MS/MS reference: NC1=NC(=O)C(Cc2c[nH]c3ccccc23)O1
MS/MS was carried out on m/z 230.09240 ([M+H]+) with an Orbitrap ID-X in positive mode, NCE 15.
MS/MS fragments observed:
strong | 170.06023
medium | 130.06502	213.06665	230.09312
weak | 187.08705
